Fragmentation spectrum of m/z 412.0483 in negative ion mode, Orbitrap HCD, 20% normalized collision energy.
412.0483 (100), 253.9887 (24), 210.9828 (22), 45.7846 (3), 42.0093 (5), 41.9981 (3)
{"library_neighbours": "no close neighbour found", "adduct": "[M-H]-", "neutral_mass": "413.0559", "formula": "C18H13Cl2N7O", "smiles": "O=C(NC(c1ccccc1)c1nn[nH]n1)c1ccn(-c2ccc(Cl)cc2Cl)n1"}
